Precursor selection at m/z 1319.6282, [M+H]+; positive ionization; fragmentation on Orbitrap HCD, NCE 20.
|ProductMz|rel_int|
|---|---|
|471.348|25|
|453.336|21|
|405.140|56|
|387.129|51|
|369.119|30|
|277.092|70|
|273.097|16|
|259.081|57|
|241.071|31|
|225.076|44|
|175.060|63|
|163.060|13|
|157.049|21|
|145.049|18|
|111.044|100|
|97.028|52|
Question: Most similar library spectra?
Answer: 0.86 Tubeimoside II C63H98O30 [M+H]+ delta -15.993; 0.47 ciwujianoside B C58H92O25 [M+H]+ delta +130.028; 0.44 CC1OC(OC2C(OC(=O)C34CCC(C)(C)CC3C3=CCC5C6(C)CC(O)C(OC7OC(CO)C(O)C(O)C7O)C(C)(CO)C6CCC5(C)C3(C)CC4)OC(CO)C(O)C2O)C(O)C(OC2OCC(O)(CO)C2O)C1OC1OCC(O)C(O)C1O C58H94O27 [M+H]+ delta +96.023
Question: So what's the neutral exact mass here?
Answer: 1318.6194
Question: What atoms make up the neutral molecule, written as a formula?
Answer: C63H98O29
Question: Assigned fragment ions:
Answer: 405.140 C17H25O11+; 277.092 C11H17O8+; 259.081 C11H15O7+; 241.071 C11H13O6+; 175.060 C7H11O5+; 157.049 C7H9O4+; 111.044 C6H7O2+; 97.028 C5H5O2+
Question: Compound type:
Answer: Lipids and lipid-like molecules / Prenol lipids
Question: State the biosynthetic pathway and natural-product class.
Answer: Terpenoids > Triterpenoids
Question: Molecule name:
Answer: Tubeimoside 1
Question: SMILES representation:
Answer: CC1OC(OC2C(OC(=O)C34C=CC5(C)C(=CCC6C7(C)CC(O)C(OC8OC(CO)C(O)C(O)C8OC8OCC(OC(=O)CC(C)(O)CC(=O)O)C(O)C8O)C(C)(C)C7CCC65C)C3CC(C)(C)CC4)OCC(O)C2OC2OCC(O)C(O)C2O)C(O)C(O)C1O
Question: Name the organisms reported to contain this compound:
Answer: Bolbostemma paniculatum
